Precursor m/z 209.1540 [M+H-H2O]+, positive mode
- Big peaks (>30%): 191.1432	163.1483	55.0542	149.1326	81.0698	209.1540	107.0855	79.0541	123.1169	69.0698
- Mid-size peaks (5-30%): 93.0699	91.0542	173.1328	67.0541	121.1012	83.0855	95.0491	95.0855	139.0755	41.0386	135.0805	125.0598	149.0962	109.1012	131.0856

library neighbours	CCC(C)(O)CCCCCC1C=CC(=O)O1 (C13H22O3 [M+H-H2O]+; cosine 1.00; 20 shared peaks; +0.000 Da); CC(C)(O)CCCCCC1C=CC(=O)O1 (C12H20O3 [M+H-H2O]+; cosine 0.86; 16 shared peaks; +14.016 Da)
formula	C13H22O3
neutral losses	H2O (water) to 191.1432; CH2O2 (formic acid (or H2O + CO)) to 163.1483
groups	lactone; alcohol
name	(2S)-2-[(6S)-7-hydroxy-6-methyloctyl]-2H-furan-5-one
smiles	CC(O)C(C)CCCCCC1C=CC(=O)O1
main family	Streptomycetaceae
instrument	Orbitrap ID-X, MSn scans merged into one pseudo-MS2
collision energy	stepped or merged NCE 15/20/40/60
